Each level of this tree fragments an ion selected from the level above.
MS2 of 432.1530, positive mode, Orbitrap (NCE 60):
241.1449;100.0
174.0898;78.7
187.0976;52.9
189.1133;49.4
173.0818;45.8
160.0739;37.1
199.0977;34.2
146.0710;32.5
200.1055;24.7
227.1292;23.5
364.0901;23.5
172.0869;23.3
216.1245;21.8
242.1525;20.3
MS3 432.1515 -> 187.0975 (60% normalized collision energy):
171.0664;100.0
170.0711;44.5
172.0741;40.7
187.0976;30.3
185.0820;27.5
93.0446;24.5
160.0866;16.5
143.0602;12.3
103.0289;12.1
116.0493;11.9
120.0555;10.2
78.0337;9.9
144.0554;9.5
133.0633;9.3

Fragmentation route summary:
C20H26N5O2S2+ -(C10H15NO2S2)-> C10H11N4+
{"adduct": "[M+H]+", "formula": "C20H25N5O2S2", "class": "Organoheterocyclic compounds / Pyridines and derivatives", "smiles": "O=S(=O)(c1cccs1)N1CCCC2(C1)Nc1cccnc1N=C2NC1CCCC1", "name": "(Chimeric precursor selection)"}
